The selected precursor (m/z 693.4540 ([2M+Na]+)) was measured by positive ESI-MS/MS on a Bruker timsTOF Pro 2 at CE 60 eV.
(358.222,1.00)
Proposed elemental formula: C17H29N5O2
